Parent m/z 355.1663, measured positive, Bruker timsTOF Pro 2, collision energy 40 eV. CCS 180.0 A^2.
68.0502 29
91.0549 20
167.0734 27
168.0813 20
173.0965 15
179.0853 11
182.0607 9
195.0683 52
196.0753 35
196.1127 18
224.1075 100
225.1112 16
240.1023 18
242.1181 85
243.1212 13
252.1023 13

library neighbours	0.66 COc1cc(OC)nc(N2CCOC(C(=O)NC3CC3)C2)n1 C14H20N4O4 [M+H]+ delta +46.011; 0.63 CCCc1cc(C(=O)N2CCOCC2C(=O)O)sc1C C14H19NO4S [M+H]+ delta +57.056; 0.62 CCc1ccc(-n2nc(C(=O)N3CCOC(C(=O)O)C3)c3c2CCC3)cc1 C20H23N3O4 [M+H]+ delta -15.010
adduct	[M+H]+
neutral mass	354.1580
formula	C20H22N2O4
smiles	C1CC(OCCCc2ccccc2)CN1C(=O)c1ccc(C(=O)O)nc1
